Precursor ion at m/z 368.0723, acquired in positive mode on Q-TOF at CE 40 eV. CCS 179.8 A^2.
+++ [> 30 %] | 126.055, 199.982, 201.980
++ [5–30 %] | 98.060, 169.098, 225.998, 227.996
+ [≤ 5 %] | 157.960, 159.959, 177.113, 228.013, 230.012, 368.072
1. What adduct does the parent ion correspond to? [M+H]+
2. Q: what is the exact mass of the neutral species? 367.0644
3. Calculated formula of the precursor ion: C14H19BrN5O2+
4. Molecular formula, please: C14H18BrN5O2
5. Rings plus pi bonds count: 8
6. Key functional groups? imide; tertiary amine; piperazine; pyrimidine; aryl bromide
7. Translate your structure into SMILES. O=C1CCC(=O)N1CCN1CCN(c2ncc(Br)cn2)CC1
